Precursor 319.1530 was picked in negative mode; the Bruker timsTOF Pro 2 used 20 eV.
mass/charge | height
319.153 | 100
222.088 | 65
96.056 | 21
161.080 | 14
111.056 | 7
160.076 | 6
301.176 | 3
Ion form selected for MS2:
[M-H]-
Calculate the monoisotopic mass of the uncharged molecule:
320.1597
Molecular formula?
C14H20N6O3
Best-matching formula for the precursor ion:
C14H19N6O3-
Compound:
1-ethyl-N-[(3S,4S)-4-[(1-ethyl-1H-pyrazol-4-yl)oxy]oxolan-3-yl]-1H-1,2,3-triazole-5-carboxamide
Best-matching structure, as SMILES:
CCn1cc(OC2COCC2NC(=O)c2cnnn2CC)cn1
